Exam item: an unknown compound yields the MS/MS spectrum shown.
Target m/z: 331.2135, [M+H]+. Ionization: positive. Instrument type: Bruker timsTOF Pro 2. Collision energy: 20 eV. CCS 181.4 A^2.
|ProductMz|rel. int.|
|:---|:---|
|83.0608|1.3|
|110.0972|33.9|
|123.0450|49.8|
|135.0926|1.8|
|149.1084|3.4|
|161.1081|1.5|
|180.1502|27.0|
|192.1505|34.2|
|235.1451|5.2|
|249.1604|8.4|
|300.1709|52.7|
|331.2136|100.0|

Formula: C18H26N4O2. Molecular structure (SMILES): Cc1coc(C)c1C(=O)NCC1CCCN(C)C1c1ccnn1C. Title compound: 2,4-dimethyl-N-{[(2R,3S)-1-methyl-2-(1-methyl-1H-pyrazol-5-yl)piperidin-3-yl]methyl}furan-3-carboxamide.
